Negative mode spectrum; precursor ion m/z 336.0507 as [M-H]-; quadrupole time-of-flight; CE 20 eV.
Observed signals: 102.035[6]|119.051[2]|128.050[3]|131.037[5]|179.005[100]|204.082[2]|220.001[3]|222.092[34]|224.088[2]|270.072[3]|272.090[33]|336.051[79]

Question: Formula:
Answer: C16H13F2NO3S
Question: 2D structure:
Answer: N#Cc1cccc(CS(=O)(=O)Cc2cccc(OC(F)F)c2)c1
